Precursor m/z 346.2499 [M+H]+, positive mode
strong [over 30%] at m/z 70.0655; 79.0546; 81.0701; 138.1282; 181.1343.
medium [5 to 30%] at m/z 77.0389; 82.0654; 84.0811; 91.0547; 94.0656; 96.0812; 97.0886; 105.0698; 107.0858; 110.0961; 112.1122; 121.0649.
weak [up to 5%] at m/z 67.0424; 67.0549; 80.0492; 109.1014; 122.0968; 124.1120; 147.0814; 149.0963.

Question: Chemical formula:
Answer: C20H31N3O2
Question: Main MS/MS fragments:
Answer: 181.1343 C10H17N2O+, 138.1282 C9H16N+, 81.0701 C6H9+, 79.0546 C6H7+, 70.0655 C4H8N+
Question: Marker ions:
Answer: 121.0649 = methoxybenzyl; 91.0547 = benzyl/tropylium; 77.0389 = phenyl
Question: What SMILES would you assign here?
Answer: COc1ccc(CCCNC(=O)NC2CC3CCCC(C2)N3C)cc1
Question: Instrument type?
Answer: Bruker timsTOF Pro 2
Question: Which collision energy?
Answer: 60 eV
Question: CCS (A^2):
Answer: 180.4
